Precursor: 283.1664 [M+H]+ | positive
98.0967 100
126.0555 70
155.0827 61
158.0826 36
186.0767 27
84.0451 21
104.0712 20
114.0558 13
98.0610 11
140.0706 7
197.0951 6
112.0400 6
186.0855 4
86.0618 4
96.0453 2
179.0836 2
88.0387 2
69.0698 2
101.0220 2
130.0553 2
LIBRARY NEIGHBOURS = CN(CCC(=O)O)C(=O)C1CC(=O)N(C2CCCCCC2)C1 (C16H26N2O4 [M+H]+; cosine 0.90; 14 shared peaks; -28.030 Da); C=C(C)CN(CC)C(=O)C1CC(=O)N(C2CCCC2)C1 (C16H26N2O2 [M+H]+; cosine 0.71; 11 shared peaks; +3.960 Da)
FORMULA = C14H22N2O4
FRAGMENTS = 155.0827 C7H11N2O2+; 126.0555 C6H8NO2+; 98.0967 C6H12N+
SMILES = CN(CCC(=O)O)C(=O)C1CC(=O)N(C2CCCC2)C1
INSTRUMENT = Bruker timsTOF Pro 2
COLLISION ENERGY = 40 eV
CCS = 164.2
